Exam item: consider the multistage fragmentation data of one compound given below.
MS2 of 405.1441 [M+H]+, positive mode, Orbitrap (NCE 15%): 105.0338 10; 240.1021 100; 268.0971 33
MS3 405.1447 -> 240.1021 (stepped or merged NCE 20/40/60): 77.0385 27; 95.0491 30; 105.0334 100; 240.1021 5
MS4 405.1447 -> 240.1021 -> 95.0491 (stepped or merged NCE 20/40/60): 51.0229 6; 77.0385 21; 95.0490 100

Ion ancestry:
C23H21N2O5+ -(C8H7NO3)-> C15H14NO2+ -(C9H7NO)-> C6H7O+
1. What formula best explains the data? C23H20N2O5
2. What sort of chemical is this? Organic acids and derivatives > Carboxylic acids and derivatives > Amino acids, peptides, and analogues
3. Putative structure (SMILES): O=C(O)c1ccc(NC(=O)C(Cc2ccc(O)cc2)NC(=O)c2ccccc2)cc1
4. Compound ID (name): bentiromide
